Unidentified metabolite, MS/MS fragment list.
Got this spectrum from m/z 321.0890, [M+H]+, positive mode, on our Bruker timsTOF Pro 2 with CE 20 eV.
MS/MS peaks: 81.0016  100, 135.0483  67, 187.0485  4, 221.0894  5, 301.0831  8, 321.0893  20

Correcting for [M+H]+, the parent compound comes out at 321.0890 - 1.0073 = 320.0817 Da.
Of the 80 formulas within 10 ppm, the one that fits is C13H15F3N2O2S (+3.4 ppm, RDBE 6).
Interpretation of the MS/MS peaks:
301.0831 C13H15F2N2O2S+, loss of hydrogen fluoride (FH)
187.0485 C8H6F3N2+, loss of C5H10O2S
135.0483 C5H11O2S+, loss of C8H5F3N2
81.0016 CH5O2S+, loss of C12H11F3N2
Each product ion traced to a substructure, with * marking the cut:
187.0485 *Nc1ccc(C(F)(F)F)c(C#N)c1
135.0483 *C(C)CCS(C)(=O)=O
81.0016 *S(C)(=O)=O
The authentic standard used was 5-[(4-methanesulfonylbutan-2-yl)amino]-2-(trifluoromethyl)benzonitrile, C13H15F3N2O2S, SMILES CC(CCS(C)(=O)=O)Nc1ccc(C(F)(F)F)c(C#N)c1.
